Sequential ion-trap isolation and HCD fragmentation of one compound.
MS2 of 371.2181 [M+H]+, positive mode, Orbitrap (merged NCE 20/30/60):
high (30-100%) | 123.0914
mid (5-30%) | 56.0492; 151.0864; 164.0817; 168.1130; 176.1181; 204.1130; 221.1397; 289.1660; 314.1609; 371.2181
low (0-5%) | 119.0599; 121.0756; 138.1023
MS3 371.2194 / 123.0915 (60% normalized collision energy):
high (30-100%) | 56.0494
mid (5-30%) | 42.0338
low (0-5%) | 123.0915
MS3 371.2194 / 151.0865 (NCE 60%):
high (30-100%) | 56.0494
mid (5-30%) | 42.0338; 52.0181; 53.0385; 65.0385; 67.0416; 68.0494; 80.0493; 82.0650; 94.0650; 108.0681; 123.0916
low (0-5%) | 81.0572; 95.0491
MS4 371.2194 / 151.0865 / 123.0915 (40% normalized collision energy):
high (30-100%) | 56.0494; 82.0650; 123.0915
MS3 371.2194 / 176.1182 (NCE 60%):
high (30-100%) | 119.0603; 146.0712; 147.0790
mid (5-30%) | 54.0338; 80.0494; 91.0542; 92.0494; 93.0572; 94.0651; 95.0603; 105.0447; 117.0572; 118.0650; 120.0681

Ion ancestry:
C19H27N6O2+, minus C12H16N4O2 gives C7H11N2+
C19H27N6O2+, minus C11H16N4O gives C8H11N2O+, minus CO gives C7H11N2+
C19H27N6O2+, minus C9H13N3O2 gives C10H14N3+
Formula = C19H26N6O2
Smiles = Cn1nccc1C1C(NC(=O)Cc2c(C)nn(C)c2C)CC(=O)N1C1CC1
